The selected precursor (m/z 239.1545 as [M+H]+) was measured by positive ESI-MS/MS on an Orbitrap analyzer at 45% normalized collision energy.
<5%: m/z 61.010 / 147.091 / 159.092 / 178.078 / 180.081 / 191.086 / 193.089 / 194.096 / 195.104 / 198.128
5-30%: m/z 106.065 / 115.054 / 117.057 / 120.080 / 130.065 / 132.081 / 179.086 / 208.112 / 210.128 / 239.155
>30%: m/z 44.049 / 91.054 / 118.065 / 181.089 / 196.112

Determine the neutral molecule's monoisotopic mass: 238.1470
Which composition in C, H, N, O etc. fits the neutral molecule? C16H18N2
Which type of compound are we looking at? 4-phenyltetrahydroisoquinolines
Resolved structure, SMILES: C1(c2ccccc2)CN(C)Cc2c(N)cccc21
Chemical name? Nomifensine
